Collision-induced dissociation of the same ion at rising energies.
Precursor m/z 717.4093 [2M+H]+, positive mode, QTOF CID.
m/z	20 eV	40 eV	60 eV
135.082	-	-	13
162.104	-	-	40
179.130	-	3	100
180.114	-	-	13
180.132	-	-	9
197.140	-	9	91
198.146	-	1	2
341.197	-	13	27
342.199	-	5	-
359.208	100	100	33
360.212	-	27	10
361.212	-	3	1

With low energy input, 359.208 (C19H27N4O3+) is the prominent product ion; with high energy input, 179.130 (C9H15N4+) is.
1. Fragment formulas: 359.208 C19H27N4O3+, 341.197 C19H25N4O2+, 197.140 C9H17N4O+, 180.114 C9H14N3O+, 179.130 C9H15N4+, 162.104 C9H12N3+, 135.082 C9H11O+
2. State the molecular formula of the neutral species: C19H26N4O3
3. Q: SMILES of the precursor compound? COc1ccc(C)cc1CC(=O)NCC1CC(c2nncn2C)CC1O
